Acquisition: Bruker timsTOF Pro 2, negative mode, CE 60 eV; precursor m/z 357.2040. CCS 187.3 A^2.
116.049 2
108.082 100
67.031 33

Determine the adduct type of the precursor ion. [M-H]-. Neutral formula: C18H26N6O2. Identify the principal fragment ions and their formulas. 67.031 C3H3N2-. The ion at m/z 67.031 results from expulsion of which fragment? C15H22N4O2. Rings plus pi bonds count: 9. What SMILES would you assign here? O=C(NCC1CC(c2nncn2C)CC1O)c1ccnn1CC1CCC1.
